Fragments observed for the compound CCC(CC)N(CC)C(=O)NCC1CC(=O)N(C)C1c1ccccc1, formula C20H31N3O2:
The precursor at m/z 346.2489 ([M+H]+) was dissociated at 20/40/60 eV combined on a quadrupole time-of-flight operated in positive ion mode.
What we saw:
strong (>30%): 142.123 [C8H16NO+]
medium (5-30%): 72.045 [C3H6NO+] 205.134 [C12H17N2O+] 176.108 [C11H14NO+] 71.086 [C5H11+] 91.055 [C7H7+] 346.249 [C20H32N3O2+] 276.171 [C15H22N3O2+]
weak (<5%): 174.093 [C11H12NO+] 231.113 [C13H15N2O2+] 116.144 [C7H18N+] 117.071 [C9H9+]
CCS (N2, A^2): 186.7
